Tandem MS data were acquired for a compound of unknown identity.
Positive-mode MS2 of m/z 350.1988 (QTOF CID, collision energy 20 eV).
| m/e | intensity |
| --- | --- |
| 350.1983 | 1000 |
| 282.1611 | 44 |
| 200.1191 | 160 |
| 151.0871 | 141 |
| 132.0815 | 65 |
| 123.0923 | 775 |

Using [M+H]+, the arithmetic 350.1988 - 1.0073 gives 349.1915 Da for M.
Candidates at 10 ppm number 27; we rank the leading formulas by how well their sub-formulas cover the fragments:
C20H23N5O +3.6 ppm, 100%
C17H24FN5O2 +0.3 ppm, 96%
C18H28N3O2P -1.1 ppm, 96%
C19H28ClN3O -1.6 ppm, 96%
C17H27N5OS -6.0 ppm, 96%
Fragment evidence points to C20H23N5O; deviation +3.6 ppm, 12 rings plus double bonds.
Reading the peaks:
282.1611 C17H20N3O+, loss of C3H4N2
200.1191 C12H14N3+, loss of C8H10N2O
151.0871 C8H11N2O+, loss of C12H13N3
132.0815 C9H10N+, loss of C11H14N4O
123.0923 C7H11N2+, loss of C13H13N3O
Assign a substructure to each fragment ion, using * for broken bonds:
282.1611 *C1Cc2ccccc2N(C(=O)Cc2c(C)nn(C)c2C)C1
200.1191 *N1CC(n2cccn2)Cc2ccccc21
151.0871 *C(=O)Cc1c(C)nn(C)c1C
132.0815 *C1Cc2ccccc2N(*)C1
The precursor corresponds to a C20H23N5O species with structure c1ccn(C2Cc3ccccc3N(C(=O)Cc3c(C)nn(C)c3C)C2)n1.
